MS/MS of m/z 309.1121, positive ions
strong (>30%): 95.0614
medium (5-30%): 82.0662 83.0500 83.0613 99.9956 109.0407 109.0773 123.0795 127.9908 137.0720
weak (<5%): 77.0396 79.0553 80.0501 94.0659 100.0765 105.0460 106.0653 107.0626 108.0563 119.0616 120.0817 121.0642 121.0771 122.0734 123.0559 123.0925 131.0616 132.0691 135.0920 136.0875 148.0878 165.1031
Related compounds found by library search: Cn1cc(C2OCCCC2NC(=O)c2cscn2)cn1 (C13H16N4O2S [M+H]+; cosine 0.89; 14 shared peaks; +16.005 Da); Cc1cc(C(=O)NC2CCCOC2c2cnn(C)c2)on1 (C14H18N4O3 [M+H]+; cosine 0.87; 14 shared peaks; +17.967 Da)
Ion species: [M+H]+
Exact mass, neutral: 308.1040
From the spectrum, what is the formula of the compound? C14H17ClN4O2
Can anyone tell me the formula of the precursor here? C14H18ClN4O2+
SMILES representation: Cn1cc(C2OCCCC2NC(=O)c2cc(Cl)c[nH]2)cn1
Instrument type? Bruker timsTOF Pro 2
CE: 60 eV
CCS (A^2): 176.0
